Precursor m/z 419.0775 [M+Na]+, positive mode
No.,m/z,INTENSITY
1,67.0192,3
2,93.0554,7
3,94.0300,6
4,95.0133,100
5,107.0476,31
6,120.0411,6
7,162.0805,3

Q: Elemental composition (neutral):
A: C21H17ClN2O4
Q: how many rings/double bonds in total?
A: 14
Q: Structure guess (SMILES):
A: O=C(Nc1ccc(CNC(=O)C2Cc3cc(Cl)ccc3O2)cc1)c1ccco1
Q: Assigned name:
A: 5-chloro-N-{[4-(furan-2-amido)phenyl]methyl}-2,3-dihydro-1-benzofuran-2-carboxamide
Q: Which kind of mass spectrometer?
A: Bruker timsTOF Pro 2
Q: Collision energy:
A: 60 eV
Q: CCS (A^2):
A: 199.0
